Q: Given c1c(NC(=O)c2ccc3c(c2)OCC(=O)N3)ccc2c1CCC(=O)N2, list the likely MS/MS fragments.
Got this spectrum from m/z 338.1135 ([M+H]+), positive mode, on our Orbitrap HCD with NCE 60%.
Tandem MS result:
strong (>30%): 176.0340 [C9H6NO3+]
medium (5-30%): 65.0383 [C5H5+] 92.0491 [C6H6N+] 120.0441 [C7H6NO+] 124.0389 133.0757 [C8H9N2+] 148.0390 [C8H6NO2+] 161.0706 [C9H9N2O+] 166.0496
weak (<5%): 95.0488 105.0332 [C7H5O+] 122.0598 [C7H8NO+]
